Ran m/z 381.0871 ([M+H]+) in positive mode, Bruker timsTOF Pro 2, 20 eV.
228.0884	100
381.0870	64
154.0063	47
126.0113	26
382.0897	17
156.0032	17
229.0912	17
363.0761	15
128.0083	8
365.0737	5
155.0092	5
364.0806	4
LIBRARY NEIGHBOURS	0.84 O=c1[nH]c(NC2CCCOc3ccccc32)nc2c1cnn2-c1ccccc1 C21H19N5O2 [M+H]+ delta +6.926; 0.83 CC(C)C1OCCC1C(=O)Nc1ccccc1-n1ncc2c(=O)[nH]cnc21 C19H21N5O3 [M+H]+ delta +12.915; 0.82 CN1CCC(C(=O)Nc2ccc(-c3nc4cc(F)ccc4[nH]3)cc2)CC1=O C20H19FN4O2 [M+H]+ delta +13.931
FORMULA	C18H13ClN6O2
FRAGMENTS	228.0884 C11H10N5O+, 154.0063 C7H5ClNO+, 126.0113 C6H5ClN+
SMILES	O=C(Cc1ccc(Cl)cn1)Nc1ccc(-n2ncc3c(=O)[nH]cnc32)cc1
